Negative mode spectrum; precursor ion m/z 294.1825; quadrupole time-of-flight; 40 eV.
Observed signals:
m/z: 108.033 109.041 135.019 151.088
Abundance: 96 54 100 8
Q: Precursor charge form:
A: [M-H]-
Q: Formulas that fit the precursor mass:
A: C15H25N3O3 (+0.6 ppm), C12H26FN3O4 (-3.2 ppm), C14H30ClNO3 (-5.6 ppm), C13H24F3N3O (+8.9 ppm); 14 CHNOPSFCl formulas within 10 ppm
Q: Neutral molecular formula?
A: C15H25N3O3
Q: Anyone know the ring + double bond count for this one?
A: 5
Q: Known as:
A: 3-(3-hydroxypropyl)-3-(propan-2-yl)-1-[2-(propan-2-yloxy)pyridin-3-yl]urea
Q: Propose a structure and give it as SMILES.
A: CC(C)Oc1ncccc1NC(=O)N(CCCO)C(C)C
